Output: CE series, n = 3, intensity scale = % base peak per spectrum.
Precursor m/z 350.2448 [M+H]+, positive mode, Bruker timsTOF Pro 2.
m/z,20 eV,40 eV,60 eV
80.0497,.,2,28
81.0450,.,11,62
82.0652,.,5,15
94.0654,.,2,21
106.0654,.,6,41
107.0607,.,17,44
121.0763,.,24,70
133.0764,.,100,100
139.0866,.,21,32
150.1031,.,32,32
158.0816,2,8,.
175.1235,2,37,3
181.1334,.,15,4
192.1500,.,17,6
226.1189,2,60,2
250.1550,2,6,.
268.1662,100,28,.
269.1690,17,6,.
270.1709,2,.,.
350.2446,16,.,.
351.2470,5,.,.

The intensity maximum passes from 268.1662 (C13H22N3O3+) at low energy to 133.0764 (C8H9N2+) at high energy.
- Peak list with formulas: 268.1662 C13H22N3O3+; 226.1189 C10H16N3O3+; 192.1500 C11H18N3+; 181.1334 C10H17N2O+; 175.1235 C11H15N2+; 150.1031 C8H12N3+; 139.0866 C7H11N2O+; 133.0764 C8H9N2+
- Anyone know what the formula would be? C19H31N3O3
- Molecular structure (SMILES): CC(C)n1cc(C2CN(C(=O)COC3CCCCC3)CC2CO)cn1
